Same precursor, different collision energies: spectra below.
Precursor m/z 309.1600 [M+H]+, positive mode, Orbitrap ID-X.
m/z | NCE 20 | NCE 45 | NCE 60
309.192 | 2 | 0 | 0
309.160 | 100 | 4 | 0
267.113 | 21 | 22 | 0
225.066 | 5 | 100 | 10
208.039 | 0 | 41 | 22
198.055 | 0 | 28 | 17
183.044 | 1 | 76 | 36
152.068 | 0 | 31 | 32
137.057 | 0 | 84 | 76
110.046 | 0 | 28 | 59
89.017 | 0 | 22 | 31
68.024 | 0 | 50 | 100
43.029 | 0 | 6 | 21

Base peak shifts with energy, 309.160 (C12H21N8S+) first, then 68.024 (C2H2N3+) at the top of the ramp.
Question: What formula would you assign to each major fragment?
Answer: 267.113 C9H15N8S+, 225.066 C6H9N8S+, 208.039 C6H6N7S+, 68.024 C2H2N3+
Question: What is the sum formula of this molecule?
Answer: C12H20N8S
Question: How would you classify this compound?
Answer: Triazines / Aminotriazines
Question: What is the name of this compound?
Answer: 6-[3-(METHYLSULFANYL)-1H-1,2,4-TRIAZOL-1-YL]-N2,N4-BIS(PROPAN-2-YL)-1,3,5-TRIAZINE-2,4-DIAMINE
Question: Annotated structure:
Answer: CSc1ncn(-c2nc(NC(C)C)nc(NC(C)C)n2)n1
